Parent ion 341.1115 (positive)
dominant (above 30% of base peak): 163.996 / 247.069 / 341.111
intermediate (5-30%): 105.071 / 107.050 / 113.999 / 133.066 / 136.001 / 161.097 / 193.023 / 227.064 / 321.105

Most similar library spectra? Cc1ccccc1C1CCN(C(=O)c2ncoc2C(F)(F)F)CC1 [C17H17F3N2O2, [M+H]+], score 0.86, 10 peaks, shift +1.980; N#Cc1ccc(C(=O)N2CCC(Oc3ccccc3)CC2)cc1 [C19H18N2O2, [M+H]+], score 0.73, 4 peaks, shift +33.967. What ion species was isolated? [M+H]+. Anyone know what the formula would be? C16H15F3N2O3. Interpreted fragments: 321.105 C16H15F2N2O3+; 247.069 C10H10F3N2O2+; 193.023 C6H4F3N2O2+; 163.996 C5HF3NO2+; 136.001 C4HF3NO+. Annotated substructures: amide; phenol; benzene ring; piperidine; trifluoromethyl. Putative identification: 4-{1-[5-(trifluoromethyl)-1,3-oxazole-4-carbonyl]piperidin-4-yl}phenol. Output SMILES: O=C(c1ncoc1C(F)(F)F)N1CCC(c2ccc(O)cc2)CC1. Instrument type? Bruker timsTOF Pro 2. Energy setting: 20/40/60 eV combined. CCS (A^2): 175.4.
